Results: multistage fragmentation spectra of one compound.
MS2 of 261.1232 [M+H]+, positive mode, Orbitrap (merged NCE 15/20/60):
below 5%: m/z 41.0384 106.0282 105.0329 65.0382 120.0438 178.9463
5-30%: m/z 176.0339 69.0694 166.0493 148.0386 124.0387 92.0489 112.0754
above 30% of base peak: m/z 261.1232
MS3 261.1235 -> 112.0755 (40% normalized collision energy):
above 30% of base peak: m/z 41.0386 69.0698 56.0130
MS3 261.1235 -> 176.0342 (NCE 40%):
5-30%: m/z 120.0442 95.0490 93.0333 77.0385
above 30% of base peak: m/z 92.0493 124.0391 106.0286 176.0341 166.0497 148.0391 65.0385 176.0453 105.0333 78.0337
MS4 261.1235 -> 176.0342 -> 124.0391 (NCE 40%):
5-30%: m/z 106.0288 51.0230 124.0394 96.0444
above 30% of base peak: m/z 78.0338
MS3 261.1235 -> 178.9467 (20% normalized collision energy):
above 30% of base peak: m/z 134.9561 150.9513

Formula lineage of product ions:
C14H17N2O3+ -(C8H7NO2)-> C6H10NO+
C14H17N2O3+ -(C5H11N)-> C9H6NO3+ -(C3O)-> C6H6NO2+
1. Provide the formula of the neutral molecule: C14H16N2O3
2. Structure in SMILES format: O=C1COc2ccc(C(=O)N3CCCCC3)cc2N1
3. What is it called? 6-(piperidin-1-ylcarbonyl)-2H-1,4-benzoxazin-3(4H)-one
